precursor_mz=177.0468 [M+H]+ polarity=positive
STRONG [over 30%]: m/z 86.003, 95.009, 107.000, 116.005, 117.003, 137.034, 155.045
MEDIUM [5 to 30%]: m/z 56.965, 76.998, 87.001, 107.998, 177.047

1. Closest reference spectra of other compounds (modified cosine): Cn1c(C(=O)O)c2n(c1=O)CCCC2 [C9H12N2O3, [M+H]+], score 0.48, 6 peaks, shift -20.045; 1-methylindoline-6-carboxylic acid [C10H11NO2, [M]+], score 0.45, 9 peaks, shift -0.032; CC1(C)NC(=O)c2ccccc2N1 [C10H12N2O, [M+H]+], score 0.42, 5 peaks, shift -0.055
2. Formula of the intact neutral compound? C6H6F2N2O2
3. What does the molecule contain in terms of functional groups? carboxylic acid, pyrazole
4. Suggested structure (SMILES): Cc1[nH]nc(C(F)F)c1C(=O)O
5. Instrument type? Orbitrap ID-X
6. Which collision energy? NCE 20/30/60 merged
